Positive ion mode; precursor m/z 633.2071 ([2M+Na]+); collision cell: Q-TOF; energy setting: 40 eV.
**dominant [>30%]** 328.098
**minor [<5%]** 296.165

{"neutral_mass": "305.1086", "formula": "C16H19NO3S", "precursor_ion": "C32H38N2NaO6S2+"}
